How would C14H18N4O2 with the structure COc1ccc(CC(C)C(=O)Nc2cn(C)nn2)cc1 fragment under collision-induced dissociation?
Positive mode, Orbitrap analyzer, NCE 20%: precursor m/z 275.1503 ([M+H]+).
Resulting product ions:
strong: [99.067 121.065 275.151]
medium: [71.060 149.096 173.096 188.107 214.110 229.134 257.140]
